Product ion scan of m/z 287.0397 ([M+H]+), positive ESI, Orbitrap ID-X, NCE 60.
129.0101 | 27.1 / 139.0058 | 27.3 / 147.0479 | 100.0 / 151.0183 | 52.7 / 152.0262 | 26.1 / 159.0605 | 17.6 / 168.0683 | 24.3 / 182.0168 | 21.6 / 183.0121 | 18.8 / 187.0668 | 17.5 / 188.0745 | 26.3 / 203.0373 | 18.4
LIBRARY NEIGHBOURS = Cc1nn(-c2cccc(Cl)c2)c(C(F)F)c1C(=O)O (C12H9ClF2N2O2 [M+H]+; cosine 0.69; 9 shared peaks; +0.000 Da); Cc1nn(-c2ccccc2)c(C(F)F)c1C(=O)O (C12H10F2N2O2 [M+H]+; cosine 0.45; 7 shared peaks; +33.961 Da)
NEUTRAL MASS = 286.0321
CANDIDATE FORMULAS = C12H9ClF2N2O2 (+1.3 ppm), C9H10ClF3N2O3 (-2.7 ppm), C7H10Cl2F2N6 (+4.3 ppm); 24 CHNOPSFCl formulas within 5 ppm
FORMULA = C12H9ClF2N2O2
SMILES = Cc1nn(-c2ccccc2Cl)c(C(F)F)c1C(=O)O
